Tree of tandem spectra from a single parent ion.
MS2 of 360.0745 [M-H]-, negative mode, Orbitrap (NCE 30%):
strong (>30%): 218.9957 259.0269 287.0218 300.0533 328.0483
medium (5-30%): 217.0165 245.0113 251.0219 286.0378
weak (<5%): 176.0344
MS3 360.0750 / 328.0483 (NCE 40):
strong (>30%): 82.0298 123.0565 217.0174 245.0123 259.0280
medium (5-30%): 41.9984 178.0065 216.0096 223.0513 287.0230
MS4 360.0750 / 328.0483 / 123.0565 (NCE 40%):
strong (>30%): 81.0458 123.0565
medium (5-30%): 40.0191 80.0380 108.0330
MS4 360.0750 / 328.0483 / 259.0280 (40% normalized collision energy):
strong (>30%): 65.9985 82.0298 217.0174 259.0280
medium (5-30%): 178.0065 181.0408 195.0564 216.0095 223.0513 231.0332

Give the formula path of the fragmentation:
C17H15ClN3O4-, minus CH4O gives C16H11ClN3O3-, minus C10H4ClNO2 gives C6H7N2O-
{"formula": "C17H16ClN3O4", "smiles": "COC(=O)c1c(NCc2c(C)noc2C)c2cccc(Cl)c2[nH]c1=O"}
